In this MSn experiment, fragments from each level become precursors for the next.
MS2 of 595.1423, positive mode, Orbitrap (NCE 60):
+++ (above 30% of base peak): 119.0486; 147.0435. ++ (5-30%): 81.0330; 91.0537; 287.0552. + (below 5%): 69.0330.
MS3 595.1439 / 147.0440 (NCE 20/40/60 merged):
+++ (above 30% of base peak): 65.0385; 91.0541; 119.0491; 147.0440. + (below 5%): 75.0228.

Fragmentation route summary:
C30H27O13+, minus C21H20O11 gives C9H7O2+
Adduct: [M+H]+
Formula: C30H26O13
Smiles: c12c(O)cc(O)cc1oc(-c1ccc(O)cc1)c(OC1OC(COC(=O)C=Cc3ccc(O)cc3)C(O)C(O)C1O)c2=O
Name: Tiliroside
Reported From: Quercus ilex, Phlomoides spectabilis, among others
